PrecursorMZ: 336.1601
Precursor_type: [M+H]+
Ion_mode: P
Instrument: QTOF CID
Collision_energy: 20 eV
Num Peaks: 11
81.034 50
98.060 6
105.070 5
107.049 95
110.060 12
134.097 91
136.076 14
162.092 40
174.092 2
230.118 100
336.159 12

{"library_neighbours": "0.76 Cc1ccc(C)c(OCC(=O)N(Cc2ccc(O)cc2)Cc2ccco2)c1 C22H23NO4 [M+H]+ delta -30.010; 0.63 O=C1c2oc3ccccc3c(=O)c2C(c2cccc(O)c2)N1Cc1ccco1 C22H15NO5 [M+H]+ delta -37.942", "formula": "C21H21NO3", "fragments": "230.118 C14H16NO2+, 162.092 C10H12NO+, 134.097 C9H12N+, 107.049 C7H7O+, 81.034 C5H5O+", "diagnostic_ions": "107.049 = hydroxybenzyl", "smiles": "Cc1ccc(CC(=O)N(Cc2ccc(O)cc2)Cc2ccco2)cc1"}
